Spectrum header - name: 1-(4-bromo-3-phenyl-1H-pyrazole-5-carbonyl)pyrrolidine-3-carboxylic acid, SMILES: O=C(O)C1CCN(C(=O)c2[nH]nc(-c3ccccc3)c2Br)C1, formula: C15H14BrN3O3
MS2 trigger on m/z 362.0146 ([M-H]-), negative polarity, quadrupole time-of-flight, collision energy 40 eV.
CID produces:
220.972	999	C9H6BrN2-
78.919	866	Br-
117.929	472
318.024	147	C14H13BrN3O-
141.046	107	C9H5N2-
344.004	23	C15H11BrN3O2-
Collision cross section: 177.1
